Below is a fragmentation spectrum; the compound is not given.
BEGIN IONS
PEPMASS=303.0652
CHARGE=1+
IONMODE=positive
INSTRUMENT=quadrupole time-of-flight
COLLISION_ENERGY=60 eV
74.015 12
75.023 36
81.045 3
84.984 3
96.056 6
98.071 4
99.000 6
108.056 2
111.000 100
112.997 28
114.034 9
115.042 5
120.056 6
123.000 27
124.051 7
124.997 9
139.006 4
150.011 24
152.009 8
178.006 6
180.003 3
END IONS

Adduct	[M+H]+
Formula	C14H11ClN4O2
Smiles	c1(Cl)cccc(-c2cc(C(=O)Nc3ccn(C)n3)on2)c1
Name	3-(3-chlorophenyl)-N-(1-methyl-1H-pyrazol-3-yl)-1,2-oxazole-5-carboxamide
